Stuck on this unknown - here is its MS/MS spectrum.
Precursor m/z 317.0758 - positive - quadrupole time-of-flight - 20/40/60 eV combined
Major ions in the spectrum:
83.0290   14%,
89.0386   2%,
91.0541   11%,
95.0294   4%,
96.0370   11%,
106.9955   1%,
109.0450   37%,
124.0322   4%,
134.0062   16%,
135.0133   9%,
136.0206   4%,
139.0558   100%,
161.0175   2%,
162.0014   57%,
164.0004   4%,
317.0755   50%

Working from [M+H]+: M = 317.0758 - 1.0073 = 316.0685 Da.
Accurate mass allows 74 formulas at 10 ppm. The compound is C16H13FN2O2S (+1.1 ppm, 11 rings plus double bonds).
Assign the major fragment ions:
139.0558 C8H8FO+, loss of C8H6N2OS
136.0206 C7H6NS+, loss of C9H8FNO2
135.0133 C7H5NS+, loss of C9H9FNO2
134.0062 C7H4NS+, loss of C9H10FNO2
109.0450 C7H6F+, loss of C9H8N2O2S; fluorobenzyl
96.0370 C6H5F+, loss of C10H9N2O2S
95.0294 C6H4F+, loss of C10H10N2O2S
91.0541 C7H7+, loss of C9H7FN2O2S; benzyl/tropylium
83.0290 C5H4F+, loss of C11H10N2O2S
Substructures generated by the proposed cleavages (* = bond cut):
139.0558 *Cc1cc(F)cc(OC)c1
136.0206 *c1ccc2ncsc2c1
135.0133 *c1ccc2ncsc2c1
134.0062 *c1ccc2ncsc2c1
ID: COc1cc(F)cc(CNC(=O)c2ccc3ncsc3c2)c1  FORMULA: C16H13FN2O2S
